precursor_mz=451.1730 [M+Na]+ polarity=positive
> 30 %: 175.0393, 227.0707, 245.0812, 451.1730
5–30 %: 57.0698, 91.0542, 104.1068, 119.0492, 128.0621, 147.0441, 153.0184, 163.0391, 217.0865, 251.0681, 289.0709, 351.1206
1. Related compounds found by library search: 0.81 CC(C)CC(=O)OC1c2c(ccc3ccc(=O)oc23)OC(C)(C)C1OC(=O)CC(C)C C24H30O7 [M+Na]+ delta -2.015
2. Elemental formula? C24H28O7
3. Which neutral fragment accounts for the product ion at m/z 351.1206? C5H8O2
4. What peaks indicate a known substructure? 91.0542 = benzyl/tropylium; 57.0698 = butyl cation
5. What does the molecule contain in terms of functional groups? ester; benzene ring
6. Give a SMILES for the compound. CC(C)=CC(=O)OC1c2c(ccc3ccc(=O)oc23)OC(C)(C)C1OC(=O)CC(C)C
7. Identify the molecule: [8,8-dimethyl-10-(3-methylbut-2-enoyloxy)-2-oxo-9,10-dihydropyrano[2,3-f]chromen-9-yl] 3-methylbutanoate
8. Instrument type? Orbitrap ID-X, MSn scans merged into one pseudo-MS2
9. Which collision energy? merged NCE 20/30/40/60
